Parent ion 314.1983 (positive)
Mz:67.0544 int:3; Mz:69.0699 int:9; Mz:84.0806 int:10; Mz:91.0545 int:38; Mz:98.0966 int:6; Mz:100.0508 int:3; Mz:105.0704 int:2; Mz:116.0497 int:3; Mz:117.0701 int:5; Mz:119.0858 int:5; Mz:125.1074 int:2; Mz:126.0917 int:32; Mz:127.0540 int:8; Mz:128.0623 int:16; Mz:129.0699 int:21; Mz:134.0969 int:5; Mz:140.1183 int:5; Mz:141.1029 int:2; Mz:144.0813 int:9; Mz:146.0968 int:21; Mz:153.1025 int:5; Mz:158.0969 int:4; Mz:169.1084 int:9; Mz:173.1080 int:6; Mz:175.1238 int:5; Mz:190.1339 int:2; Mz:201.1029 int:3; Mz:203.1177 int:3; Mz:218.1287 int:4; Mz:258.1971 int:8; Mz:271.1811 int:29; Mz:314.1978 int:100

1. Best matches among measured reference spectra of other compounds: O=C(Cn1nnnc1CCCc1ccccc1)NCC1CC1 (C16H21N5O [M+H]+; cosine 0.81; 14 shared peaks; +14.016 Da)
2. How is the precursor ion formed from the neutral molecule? [M+H]+
3. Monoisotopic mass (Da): 313.1903
4. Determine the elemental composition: C17H23N5O
5. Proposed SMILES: C1CCC1CNC(=O)Cn1nnnc1CCCc1ccccc1
6. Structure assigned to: N-(cyclobutylmethyl)-2-[5-(3-phenylpropyl)-1H-1,2,3,4-tetrazol-1-yl]acetamide
7. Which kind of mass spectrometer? Bruker timsTOF Pro 2
8. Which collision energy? 20/40/60 eV combined
9. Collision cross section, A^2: 179.3
